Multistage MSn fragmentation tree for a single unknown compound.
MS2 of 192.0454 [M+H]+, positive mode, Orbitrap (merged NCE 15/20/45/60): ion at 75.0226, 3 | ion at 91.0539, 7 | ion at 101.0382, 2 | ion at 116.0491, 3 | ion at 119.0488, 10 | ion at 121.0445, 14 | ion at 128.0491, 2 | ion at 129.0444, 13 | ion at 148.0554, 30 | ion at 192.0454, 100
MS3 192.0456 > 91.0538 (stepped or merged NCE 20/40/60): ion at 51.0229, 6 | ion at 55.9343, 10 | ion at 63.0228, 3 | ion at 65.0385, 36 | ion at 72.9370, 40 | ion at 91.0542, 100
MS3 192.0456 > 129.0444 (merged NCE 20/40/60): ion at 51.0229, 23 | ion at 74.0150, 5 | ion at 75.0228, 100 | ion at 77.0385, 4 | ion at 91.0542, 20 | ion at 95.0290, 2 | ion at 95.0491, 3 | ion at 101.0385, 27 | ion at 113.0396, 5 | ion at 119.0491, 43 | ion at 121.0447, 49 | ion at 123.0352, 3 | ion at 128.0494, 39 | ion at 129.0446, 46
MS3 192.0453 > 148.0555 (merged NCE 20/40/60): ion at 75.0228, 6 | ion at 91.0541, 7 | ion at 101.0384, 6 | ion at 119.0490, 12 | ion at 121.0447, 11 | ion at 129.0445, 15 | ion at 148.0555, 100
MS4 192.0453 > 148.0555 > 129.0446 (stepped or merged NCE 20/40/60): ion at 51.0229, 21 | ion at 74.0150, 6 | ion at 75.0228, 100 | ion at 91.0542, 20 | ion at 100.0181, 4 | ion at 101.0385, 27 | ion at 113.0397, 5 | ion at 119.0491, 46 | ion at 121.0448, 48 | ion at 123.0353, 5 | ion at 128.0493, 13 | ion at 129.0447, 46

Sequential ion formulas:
C10H7FNO2+ -(CO2)-> C9H7FN+
{"formula": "C10H6FNO2", "name": "7-fluoroisoquinoline-8-carboxylic acid", "smiles": "O=C(O)c1c(F)ccc2ccncc12"}
